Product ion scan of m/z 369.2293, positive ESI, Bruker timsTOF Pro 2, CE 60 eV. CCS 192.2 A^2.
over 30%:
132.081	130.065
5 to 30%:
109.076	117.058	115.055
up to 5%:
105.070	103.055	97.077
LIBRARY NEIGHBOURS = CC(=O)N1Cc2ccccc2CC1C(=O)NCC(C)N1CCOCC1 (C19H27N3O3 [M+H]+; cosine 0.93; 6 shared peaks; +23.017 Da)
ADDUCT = [M+H]+
FORMULA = C21H28N4O2
FRAGMENTS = 132.081 C9H10N+, 130.065 C9H8N+, 117.058 C8H7N+, 115.055 C9H7+, 109.076 C6H9N2+
RDBE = 10
SMILES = CC(C)CC(=O)N1Cc2ccccc2CC1C(=O)NCc1cc(C)nn1C
